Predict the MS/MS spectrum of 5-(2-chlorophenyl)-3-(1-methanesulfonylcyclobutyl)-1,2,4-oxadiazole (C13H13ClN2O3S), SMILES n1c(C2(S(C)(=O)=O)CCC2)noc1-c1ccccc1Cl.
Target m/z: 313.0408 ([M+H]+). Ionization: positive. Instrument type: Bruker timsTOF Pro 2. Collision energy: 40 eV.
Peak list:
High (> 30 %): 138.995 | Mid (5–30 %): 111.000 [C6H4Cl+] 138.011 | Low (≤ 5 %): 233.049 [C12H10ClN2O+]
CCS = 162.2
